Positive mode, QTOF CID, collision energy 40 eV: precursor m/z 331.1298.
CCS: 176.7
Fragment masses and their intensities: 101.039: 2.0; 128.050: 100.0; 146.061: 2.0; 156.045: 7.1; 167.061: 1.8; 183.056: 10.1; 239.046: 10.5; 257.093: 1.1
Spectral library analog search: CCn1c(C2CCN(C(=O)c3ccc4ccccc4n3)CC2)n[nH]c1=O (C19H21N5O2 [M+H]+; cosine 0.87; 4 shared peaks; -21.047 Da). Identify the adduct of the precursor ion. [M+H]+. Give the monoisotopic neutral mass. 330.1216. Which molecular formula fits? C17H18N2O5. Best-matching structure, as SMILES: C(=O)(NC(C(=O)OCC)C(=O)OCC)c1nccc2ccccc12.
